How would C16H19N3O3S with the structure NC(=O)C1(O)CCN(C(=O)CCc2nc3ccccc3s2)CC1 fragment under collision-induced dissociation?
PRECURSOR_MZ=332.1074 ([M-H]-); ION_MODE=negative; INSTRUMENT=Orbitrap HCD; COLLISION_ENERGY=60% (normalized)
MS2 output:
big peaks	41.9981 [CNO-]; 124.0222; 134.0065 [C7H4NS-]
mid-size peaks	41.0029 [C2HO-]; 44.0138 [CH2NO-]; 69.0342 [C4H5O-]; 98.0611 [C5H8NO-]; 123.0144; 125.0034; 126.0112; 143.0821 [C6H11N2O2-]; 205.0432 [C10H9N2OS-]
